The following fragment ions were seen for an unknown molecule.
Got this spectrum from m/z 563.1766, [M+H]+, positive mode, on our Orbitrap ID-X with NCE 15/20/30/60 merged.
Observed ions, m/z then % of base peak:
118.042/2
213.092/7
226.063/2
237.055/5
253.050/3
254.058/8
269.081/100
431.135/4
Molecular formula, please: C27H30O13. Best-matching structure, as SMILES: COc1ccc(-c2coc3cc(OC4OC(CO)C(O)C(O)C4OC4OCC(O)(CO)C4O)ccc3c2=O)cc1. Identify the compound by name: Glycyroside. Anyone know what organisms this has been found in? Spatholobus suberectus, Glycyrrhiza uralensis.
